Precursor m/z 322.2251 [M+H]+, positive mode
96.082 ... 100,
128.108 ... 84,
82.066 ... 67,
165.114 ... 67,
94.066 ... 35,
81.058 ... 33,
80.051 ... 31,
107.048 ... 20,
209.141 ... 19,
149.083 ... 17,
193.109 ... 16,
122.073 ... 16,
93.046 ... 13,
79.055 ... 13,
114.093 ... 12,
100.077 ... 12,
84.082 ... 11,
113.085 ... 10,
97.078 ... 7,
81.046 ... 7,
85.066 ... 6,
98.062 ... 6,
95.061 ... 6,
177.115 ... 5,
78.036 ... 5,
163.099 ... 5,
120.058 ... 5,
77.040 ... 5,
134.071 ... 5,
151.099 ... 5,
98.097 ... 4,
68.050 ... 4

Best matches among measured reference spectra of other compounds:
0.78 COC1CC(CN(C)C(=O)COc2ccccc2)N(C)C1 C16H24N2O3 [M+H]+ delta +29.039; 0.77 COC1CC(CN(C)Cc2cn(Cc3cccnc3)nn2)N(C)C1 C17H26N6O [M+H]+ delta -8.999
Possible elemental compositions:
C15H32ClN3O2 (-1.5 ppm), C16H27N5O2 (+4.2 ppm), C16H35NOS2 (+5.7 ppm), C11H28ClN9 (+6.9 ppm); 10 CHNOPSFCl formulas within 10 ppm
Which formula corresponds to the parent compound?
C16H27N5O2
Main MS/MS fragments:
209.141 C10H17N4O+; 165.114 C8H13N4+; 128.108 C7H14NO+; 96.082 C6H10N+; 94.066 C6H8N+; 82.066 C5H8N+; 81.058 C5H7N+; 80.051 C5H6N+
Identify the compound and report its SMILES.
COC1CC(CN(C)c2ccnc(N3CCOCC3)n2)N(C)C1
MS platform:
Bruker timsTOF Pro 2
Which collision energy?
60 eV
Collision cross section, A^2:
176.9
